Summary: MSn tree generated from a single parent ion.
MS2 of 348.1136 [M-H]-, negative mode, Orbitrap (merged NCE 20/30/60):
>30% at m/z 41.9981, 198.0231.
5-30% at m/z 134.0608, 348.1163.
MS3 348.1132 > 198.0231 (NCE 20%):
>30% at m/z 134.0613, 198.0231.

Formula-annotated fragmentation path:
C15H18N5O3S- -(C7H10N4)-> C8H8NO3S-
Question: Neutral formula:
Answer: C15H19N5O3S
Question: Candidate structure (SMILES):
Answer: Cc1ccc(S(=O)(=O)N2CCCC2c2nncn2C)cc1C(N)=O
